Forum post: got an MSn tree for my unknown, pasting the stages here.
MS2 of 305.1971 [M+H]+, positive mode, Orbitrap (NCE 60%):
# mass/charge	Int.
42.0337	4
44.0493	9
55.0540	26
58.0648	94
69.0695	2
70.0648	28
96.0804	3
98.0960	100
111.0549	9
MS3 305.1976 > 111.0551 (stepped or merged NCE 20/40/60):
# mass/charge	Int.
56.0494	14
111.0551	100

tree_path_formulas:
C16H25N4O2+ -(C11H18N2O)-> C5H7N2O+
1. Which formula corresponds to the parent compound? C16H24N4O2
2. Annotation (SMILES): Cc1cnc(OC2CCN(CC3CC(=O)N(C)C3)CC2)nc1
